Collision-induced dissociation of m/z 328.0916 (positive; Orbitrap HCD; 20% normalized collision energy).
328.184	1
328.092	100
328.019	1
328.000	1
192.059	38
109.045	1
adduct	[M+H]+
formula	C17H14FN3OS
fragments	192.059 C9H10N3S+
rdbe	12
smiles	Cc1ccccc1-c1nnc(NC(=O)Cc2ccc(F)cc2)s1
